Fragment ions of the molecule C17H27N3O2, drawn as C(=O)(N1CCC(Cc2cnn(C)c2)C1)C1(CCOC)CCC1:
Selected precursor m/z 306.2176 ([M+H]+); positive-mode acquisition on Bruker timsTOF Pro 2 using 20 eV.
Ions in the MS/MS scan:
high at m/z 81.0706,113.0966,141.0915,274.1922,306.2181.
mid at m/z 83.0862,246.1606.
low at m/z 79.0550.
CCS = 172.0
